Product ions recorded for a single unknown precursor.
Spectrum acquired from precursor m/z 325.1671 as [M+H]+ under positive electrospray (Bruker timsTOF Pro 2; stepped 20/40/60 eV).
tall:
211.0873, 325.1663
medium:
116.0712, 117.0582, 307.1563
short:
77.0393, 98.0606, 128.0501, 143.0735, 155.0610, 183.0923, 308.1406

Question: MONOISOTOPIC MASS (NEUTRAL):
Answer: 324.1586
Question: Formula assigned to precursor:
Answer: C18H21N4O2+
Question: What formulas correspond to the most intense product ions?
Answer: 307.1563 C18H19N4O+, 211.0873 C13H11N2O+, 155.0610 C10H7N2+
Question: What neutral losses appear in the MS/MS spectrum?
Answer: H2O (water) to 307.1563
Question: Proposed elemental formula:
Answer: C18H20N4O2
Question: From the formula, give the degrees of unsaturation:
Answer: 11
Question: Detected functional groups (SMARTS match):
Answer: amide; benzene ring; pyrazole
Question: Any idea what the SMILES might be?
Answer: NC(=O)CC1CN(C(=O)c2nn(-c3ccccc3)c3c2CCC3)C1
Question: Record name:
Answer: 2-(1-{1-phenyl-1H,4H,5H,6H-cyclopenta[c]pyrazole-3-carbonyl}azetidin-3-yl)acetamide
